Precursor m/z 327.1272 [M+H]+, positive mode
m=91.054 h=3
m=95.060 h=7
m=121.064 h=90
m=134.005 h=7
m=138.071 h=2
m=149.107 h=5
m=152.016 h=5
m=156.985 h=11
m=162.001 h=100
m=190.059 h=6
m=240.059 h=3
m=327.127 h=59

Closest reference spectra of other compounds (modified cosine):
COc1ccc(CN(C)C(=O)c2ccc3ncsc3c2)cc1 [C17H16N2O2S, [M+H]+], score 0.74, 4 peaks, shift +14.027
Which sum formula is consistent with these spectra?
C17H18N4OS
Main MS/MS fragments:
162.001 C8H4NOS+, 156.985 C8HN2S+, 149.107 C9H13N2+, 134.005 C7H4NS+, 95.060 C5H7N2+
What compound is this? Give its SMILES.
Cn1cc(C2CCCN(C(=O)c3ccc4ncsc4c3)C2)cn1
MS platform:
Orbitrap ID-X
Energy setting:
stepped or merged NCE 20/30/60
